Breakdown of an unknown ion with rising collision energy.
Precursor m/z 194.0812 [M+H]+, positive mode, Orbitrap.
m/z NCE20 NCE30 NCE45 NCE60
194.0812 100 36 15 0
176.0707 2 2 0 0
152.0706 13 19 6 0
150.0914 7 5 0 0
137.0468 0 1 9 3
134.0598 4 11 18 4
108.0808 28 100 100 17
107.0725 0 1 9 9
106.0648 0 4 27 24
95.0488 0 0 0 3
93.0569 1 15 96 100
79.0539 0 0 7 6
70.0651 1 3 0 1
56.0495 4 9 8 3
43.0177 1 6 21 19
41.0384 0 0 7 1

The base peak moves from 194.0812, C10H12NO3+, at the lowest energy to 93.0569, C6H7N+, at the highest.
Question: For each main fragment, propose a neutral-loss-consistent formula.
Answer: 152.0706 C8H10NO2+, 134.0598 C8H8NO+, 108.0808 C7H10N+, 106.0648 C7H8N+, 93.0569 C6H7N+, 43.0177 C2H3O+
Question: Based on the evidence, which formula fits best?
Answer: C10H11NO3
Question: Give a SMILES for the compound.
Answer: c1cc(C(=O)O)ccc1N(C)C(C)=O
